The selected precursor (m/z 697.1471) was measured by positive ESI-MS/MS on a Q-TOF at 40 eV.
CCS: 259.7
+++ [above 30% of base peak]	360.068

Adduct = [2M+Na]+
Neutral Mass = 337.0784
Formula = C16H16FNO4S
Precursor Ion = C32H32F2N2NaO8S2+
